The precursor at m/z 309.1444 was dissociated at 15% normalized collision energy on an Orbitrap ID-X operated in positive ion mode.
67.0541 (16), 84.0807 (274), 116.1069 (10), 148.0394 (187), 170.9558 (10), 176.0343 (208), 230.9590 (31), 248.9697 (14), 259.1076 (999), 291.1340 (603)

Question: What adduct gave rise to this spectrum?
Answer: [M+H]+
Question: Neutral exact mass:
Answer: 308.1372
Question: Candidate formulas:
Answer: C15H20N2O5 (-0.3 ppm), C12H21FN2O6 (-4.0 ppm), C16H16N6O (-4.7 ppm); 15 CHNOPSFCl formulas within 5 ppm
Question: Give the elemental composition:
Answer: C15H20N2O5
Question: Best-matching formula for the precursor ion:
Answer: C15H21N2O5+
Question: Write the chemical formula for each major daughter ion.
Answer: 291.1340 C15H19N2O4+, 259.1076 C14H15N2O3+, 84.0807 C5H10N+
Question: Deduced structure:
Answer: OC(C)(CCOC)CNC(=O)Cn1c(=O)oc2ccccc21
